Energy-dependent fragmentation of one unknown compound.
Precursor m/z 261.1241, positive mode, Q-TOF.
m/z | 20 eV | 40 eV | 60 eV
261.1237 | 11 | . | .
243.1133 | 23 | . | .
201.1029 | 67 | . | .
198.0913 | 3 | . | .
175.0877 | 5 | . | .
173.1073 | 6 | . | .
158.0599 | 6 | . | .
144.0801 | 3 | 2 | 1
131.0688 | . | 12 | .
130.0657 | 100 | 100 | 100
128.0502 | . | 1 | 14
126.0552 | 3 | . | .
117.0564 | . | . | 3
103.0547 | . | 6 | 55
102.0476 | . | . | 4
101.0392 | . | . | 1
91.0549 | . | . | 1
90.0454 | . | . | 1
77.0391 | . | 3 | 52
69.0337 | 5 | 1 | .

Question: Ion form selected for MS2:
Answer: [M+H]+
Question: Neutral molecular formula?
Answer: C14H16N2O3
Question: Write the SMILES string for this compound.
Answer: C(C(=O)O)C(C)NC(=O)Cn1ccc2ccccc21
